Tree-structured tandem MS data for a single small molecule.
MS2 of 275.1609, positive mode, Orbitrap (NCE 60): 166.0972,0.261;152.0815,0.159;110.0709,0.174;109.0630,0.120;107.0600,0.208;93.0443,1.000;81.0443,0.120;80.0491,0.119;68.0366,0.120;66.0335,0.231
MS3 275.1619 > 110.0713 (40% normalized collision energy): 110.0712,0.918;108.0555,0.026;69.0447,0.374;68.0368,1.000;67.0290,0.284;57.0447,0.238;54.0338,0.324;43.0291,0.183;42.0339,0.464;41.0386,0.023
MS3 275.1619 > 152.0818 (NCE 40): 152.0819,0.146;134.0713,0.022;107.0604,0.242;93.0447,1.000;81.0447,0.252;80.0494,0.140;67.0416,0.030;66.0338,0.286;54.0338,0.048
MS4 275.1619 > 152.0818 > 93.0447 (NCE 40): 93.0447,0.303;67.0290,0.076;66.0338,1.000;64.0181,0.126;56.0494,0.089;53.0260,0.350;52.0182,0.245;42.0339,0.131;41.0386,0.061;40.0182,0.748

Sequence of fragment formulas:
C13H19N6O+ -(C8H11N3O)-> C5H8N3+
C13H19N6O+ -(C6H9N3)-> C7H10N3O+ -(C2H5NO)-> C5H5N2+
adduct	[M+H]+
formula	C13H18N6O
smiles	COCc1nc(C)cc(N2CC(c3n[nH]c(C)n3)C2)n1
